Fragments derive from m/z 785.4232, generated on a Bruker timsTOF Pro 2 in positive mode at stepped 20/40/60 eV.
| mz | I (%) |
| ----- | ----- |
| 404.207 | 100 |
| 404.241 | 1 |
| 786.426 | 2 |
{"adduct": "[2M+Na]+", "neutral_mass": "381.2165", "formula": "C21H27N5O2", "precursor_ion": "C42H54N10NaO4+", "fragments": "404.207 C21H27N5NaO2+"}
